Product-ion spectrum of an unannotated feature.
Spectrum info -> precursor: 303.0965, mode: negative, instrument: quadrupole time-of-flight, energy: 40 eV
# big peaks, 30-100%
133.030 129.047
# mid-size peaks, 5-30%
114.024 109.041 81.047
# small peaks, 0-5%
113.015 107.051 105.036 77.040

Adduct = [M-H]-
Neutral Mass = 304.1035
Fragments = 133.030 C8H5O2-; 129.047 C5H6FN2O-; 109.041 C5H5N2O-
Formula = C13H15F3N2O3
Rdbe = 6
Smiles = CN(CC(F)(F)F)C(=O)CNC(=O)Cc1ccccc1O
